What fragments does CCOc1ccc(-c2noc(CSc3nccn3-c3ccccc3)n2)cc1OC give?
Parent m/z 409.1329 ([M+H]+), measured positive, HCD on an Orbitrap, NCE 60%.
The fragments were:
strong (>30%): 130.0651 189.0481 [C10H9N2S+]
medium (5-30%): 71.9901 103.0542 [C8H7+] 156.0681 175.0325 [C9H7N2S+] 217.0432 [C11H9N2OS+]
weak (<5%): 117.0573 148.0215 162.0372
